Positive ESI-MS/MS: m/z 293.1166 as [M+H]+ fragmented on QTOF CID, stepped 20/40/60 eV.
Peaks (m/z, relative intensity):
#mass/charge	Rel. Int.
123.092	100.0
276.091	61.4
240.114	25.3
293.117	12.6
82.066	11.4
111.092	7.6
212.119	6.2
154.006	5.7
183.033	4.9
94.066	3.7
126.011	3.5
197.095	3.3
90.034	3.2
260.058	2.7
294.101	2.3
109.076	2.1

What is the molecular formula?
C14H17ClN4O
SMILES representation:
Cc1nn(C)c(C)c1CNc1cc(C(N)=O)ccc1Cl
Substance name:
4-chloro-3-{[(1,3,5-trimethyl-1H-pyrazol-4-yl)methyl]amino}benzamide
